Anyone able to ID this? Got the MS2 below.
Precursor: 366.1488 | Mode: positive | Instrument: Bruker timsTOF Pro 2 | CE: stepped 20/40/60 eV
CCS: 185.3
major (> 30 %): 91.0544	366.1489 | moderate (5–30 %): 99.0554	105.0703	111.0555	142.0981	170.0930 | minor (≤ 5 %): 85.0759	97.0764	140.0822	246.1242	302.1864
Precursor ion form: [M+H]+. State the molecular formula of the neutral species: C17H23N3O4S. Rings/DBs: 8. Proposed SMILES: CC(C)(C)c1ccccc1S(=O)(=O)N1CCN2C(=O)C(=O)NCC2C1.
